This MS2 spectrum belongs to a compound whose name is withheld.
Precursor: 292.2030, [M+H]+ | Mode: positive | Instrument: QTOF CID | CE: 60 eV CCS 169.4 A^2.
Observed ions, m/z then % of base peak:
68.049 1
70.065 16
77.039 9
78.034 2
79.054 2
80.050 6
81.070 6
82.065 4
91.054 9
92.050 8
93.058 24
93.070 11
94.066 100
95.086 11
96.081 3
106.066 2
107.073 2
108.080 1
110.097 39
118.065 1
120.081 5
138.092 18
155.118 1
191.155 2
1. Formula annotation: C16H25N3O2
2. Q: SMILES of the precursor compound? O=C(NC1CC1)C1CCCN1C(=O)C1CC2CCC1NC2
